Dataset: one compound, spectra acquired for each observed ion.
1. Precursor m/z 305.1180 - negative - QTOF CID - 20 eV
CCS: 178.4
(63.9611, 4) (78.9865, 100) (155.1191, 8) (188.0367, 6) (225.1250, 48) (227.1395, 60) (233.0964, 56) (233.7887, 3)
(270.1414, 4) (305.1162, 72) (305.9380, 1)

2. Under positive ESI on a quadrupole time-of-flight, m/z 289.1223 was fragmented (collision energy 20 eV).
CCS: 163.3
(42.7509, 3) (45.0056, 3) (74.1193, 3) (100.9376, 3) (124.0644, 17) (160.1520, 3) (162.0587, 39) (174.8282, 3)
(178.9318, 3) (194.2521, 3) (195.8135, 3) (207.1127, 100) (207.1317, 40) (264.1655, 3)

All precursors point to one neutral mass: 306.1253 from 305.1180 as [M-H]-; 306.1256 from 289.1223 as [M+H-H2O]+.
Question: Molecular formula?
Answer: C12H22N2O5S
Question: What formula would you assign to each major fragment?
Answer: from the [M+H-H2O]+ precursor, 207.1127 C11H15N2O2+, 162.0587 C6H12NO2S+, 124.0644 C6H8N2O+
Question: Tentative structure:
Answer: CCN(CCC(=O)O)C(=O)C1CCCCN1S(C)(=O)=O
